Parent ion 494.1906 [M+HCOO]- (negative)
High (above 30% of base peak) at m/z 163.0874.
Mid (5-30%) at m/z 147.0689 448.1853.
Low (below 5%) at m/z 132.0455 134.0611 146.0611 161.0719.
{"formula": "C23H26F3N3O3", "precursor_ion": "C24H27F3N3O5-", "fragments": "448.1853 C23H25F3N3O3-, 163.0874 C9H11N2O-, 147.0689 C9H9NO-, 134.0611 C8H8NO-", "smiles": "O=C(NCc1cc2c([nH]c1=O)CCC2)NC(c1cccc(C(F)(F)F)c1)C1CCOCC1", "instrument": "Orbitrap ID-X, MSn scans merged into one pseudo-MS2", "collision_energy": "stepped or merged NCE 15/20/40/60"}
